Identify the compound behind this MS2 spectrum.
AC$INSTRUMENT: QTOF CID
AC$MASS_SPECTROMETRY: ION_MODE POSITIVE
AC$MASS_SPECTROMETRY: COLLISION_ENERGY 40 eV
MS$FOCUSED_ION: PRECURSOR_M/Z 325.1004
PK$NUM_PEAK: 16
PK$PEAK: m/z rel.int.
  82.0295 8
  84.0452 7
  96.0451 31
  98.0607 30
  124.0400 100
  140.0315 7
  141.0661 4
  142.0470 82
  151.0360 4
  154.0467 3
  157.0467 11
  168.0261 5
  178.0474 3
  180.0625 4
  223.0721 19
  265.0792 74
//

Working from [M+H]+: M = 325.1004 - 1.0073 = 324.0931 Da.
Mass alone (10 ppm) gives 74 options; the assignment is C15H14F2N2O4, error +3.0 ppm, RDBE 9.
Fragments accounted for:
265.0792 C13H11F2N2O2+, loss of C2H4O2
157.0467 C8H7F2O+, loss of C7H8N2O3
142.0470 C7H6F2N+, loss of C8H9NO4
98.0607 C5H8NO+, loss of C10H7F2NO3
84.0452 C4H6NO+, loss of C11H9F2NO3
Substructures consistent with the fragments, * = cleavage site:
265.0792 *C(NC(=O)c1oc(C)nc1C)c1ccc(F)c(F)c1
157.0467 *C(=O)C(*)c1ccc(F)c(F)c1
142.0470 *NC(*)c1ccc(F)c(F)c1
98.0607 *c1oc(C)nc1C
Output: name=methyl 2-(3,4-difluorophenyl)-2-[(2,4-dimethyl-1,3-oxazol-5-yl)formamido]acetate; formula=C15H14F2N2O4; smiles=c1(C(NC(=O)c2oc(C)nc2C)C(=O)OC)ccc(F)c(F)c1
